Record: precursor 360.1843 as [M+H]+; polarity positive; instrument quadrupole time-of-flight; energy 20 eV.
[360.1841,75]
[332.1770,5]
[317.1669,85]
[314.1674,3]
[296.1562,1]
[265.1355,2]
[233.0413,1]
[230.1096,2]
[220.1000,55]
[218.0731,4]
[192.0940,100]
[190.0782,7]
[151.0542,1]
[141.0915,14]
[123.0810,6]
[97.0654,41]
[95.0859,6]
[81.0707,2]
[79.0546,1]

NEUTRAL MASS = 359.1758
CANDIDATE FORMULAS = C9H24F2N9O2P (+3.2 ppm), C12H30ClN5O3S (+3.4 ppm), C18H22FN5O2 (+3.5 ppm), C11H30N5O4PS (+3.9 ppm); 50 CHNOPSFCl formulas within 10 ppm
FORMULA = C18H22FN5O2
RDBE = 10
SMILES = O=C(CCC1CCCOC1)Nc1cc(-n2nnnc2C2CC2)ccc1F
NAME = N-[5-(5-cyclopropyl-1H-1,2,3,4-tetrazol-1-yl)-2-fluorophenyl]-3-(oxan-3-yl)propanamide
